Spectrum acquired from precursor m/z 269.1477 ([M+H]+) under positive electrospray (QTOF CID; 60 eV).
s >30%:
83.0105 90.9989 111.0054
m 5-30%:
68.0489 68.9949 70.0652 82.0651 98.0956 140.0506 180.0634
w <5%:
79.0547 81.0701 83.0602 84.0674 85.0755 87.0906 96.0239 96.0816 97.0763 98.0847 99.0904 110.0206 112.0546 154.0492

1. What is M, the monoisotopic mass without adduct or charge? 268.1399
2. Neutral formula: C11H19F3N2O2
3. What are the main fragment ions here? 111.0054 C3H2F3O+; 90.9989 C3HF2O+; 83.0105 C2H2F3+
4. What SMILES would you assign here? CCC(O)CN1CCN(C(=O)CC(F)(F)F)CC1
